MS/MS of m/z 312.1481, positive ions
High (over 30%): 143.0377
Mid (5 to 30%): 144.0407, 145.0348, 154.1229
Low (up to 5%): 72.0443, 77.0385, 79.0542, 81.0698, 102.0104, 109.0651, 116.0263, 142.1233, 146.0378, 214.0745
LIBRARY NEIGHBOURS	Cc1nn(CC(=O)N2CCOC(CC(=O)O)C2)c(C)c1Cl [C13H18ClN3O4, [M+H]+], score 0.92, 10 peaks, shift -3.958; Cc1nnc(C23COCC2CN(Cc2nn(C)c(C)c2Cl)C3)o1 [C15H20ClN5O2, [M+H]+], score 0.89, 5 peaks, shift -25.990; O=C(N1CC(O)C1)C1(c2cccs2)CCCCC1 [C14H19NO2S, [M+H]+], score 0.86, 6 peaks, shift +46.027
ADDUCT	[M+H]+
FORMULA	C15H22ClN3O2
FRAGMENTS	214.0745 C9H13ClN3O+, 154.1229 C9H16NO+, 143.0377 C6H8ClN2+, 81.0698 C6H9+, 72.0443 C3H6NO+
SMILES	Cc1nn(CC(=O)N2CCOC3CCCCC32)c(C)c1Cl
INSTRUMENT	Bruker timsTOF Pro 2
COLLISION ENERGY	40 eV
CCS	174.7
